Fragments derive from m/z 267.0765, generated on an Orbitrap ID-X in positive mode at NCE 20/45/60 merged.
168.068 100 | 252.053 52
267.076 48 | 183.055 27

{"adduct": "[M+H]+", "candidate_formulas": "C15H10N2O3 (+0.3 ppm), C9H15ClF4O2 (-1.7 ppm), C12H11FN2O4 (-4.0 ppm); 16 CHNOPSFCl formulas within 5 ppm", "formula": "C15H10N2O3", "fragments": "252.053 C14H8N2O3+", "neutral_losses": "CH3 (a methyl radical) to 252.053", "class": "Indolonaphthyridine alkaloids", "np_class": "Alkaloids > Tryptophan alkaloids > Carboline alkaloids", "smiles": "COc1c(O)c(=O)n2c3ccccc3c3ccnc1c32", "name": "Nigakinone"}
